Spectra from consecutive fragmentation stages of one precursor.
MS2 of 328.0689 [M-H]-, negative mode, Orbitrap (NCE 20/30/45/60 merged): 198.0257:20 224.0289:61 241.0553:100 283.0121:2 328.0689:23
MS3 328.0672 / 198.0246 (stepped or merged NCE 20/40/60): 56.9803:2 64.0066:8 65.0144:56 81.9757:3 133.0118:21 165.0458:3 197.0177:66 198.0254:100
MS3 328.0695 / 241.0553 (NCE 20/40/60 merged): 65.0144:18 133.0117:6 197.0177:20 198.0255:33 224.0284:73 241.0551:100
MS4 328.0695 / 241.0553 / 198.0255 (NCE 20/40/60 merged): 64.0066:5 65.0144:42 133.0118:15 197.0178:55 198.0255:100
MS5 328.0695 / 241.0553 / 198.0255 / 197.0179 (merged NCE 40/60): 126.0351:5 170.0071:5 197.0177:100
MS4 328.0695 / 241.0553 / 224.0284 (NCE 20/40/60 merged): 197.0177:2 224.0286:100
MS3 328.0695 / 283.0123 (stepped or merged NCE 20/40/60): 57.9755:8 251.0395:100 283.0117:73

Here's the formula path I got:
C15H14N5S2-, minus C3H5NS gives C12H9N4S-, minus CH3N2 gives C11H6N2S-, minus H gives C11H5N2S-
C15H14N5S2-, minus C3H5NS gives C12H9N4S-, minus H3N gives C12H6N3S-
C15H14N5S2-, minus C2H7N gives C13H7N4S2-
{"formula": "C15H15N5S2", "smiles": "CCNC(=S)NNc1ncnc2scc(-c3ccccc3)c12"}
